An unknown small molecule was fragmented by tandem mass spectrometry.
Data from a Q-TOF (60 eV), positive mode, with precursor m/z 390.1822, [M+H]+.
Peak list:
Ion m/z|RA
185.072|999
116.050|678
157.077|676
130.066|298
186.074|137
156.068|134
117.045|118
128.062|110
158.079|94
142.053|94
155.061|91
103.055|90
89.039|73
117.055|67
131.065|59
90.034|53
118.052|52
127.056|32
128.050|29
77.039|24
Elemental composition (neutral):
C23H23N3O3
Annotated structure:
c1cccc(C2(C(=O)O)CCN(C(=O)c3ccc(-n4nccc4C)cc3)CC2)c1
